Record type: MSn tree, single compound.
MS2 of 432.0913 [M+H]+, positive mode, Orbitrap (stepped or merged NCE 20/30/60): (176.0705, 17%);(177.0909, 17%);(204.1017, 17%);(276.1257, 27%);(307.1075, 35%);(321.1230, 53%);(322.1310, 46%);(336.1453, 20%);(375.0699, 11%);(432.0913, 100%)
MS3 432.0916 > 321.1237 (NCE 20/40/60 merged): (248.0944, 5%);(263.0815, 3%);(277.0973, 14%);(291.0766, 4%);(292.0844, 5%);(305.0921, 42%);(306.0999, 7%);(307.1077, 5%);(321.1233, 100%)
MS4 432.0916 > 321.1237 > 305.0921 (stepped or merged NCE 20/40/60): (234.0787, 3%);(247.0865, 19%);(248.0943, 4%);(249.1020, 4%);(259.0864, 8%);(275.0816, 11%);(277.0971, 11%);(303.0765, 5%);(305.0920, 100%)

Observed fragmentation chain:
C20H23BrN3O3+ -(CH6BrN)-> C19H17N2O3+ -(CH4)-> C18H13N2O3+
{"formula": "C20H22BrN3O3", "smiles": "CNC(=O)N1N=C(c2ccc(Br)cc2)c2cc(OC)c(OC)cc2CC1C", "name": "(R)-1-(4-Bromophenyl)-7,8-dimethoxy-N,4-dimethyl-4,5-dihydro-3H-benzo[d][1,2]diazepine-3-carboxamide"}
